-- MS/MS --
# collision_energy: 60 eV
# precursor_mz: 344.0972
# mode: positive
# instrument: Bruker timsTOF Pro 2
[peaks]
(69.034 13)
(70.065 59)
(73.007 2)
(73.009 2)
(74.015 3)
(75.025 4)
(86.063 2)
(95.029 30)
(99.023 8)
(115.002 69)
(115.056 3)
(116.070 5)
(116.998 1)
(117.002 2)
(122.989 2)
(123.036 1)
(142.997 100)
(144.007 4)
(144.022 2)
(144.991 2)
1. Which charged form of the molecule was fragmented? [M+H]+
2. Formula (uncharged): C15H18FNO5S
3. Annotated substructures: carboxylic acid, amide, sulfone, benzene ring, pyrrolidine, aryl fluoride
4. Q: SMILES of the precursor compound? C1CCN(C(=O)CC(C)S(=O)(=O)c2ccc(F)cc2)C1C(=O)O
